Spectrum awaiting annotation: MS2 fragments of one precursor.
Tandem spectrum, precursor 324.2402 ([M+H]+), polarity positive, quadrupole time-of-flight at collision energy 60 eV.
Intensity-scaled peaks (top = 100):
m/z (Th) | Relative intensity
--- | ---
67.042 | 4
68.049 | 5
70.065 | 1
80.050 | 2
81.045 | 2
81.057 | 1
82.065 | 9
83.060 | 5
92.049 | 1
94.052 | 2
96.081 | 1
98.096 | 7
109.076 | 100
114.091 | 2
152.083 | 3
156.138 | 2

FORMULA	C16H29N5O2
SMILES	CC1CN(C(C)CNC(=O)NCCc2cnn(C)c2)CC(C)O1
